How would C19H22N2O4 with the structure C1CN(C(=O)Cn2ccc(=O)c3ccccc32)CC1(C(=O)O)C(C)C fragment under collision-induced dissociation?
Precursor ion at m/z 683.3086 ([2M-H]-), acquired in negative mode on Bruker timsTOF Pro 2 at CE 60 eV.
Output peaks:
S > 30 %:
158.061 [C10H8NO-]; 297.160 [C18H21N2O2-]; 341.149 [C19H21N2O4-]; 156.102 [C8H14NO2-]
M 5–30 %:
184.040 [C11H6NO2-]
W ≤ 5 %:
144.047 [C9H6NO-]; 102.034
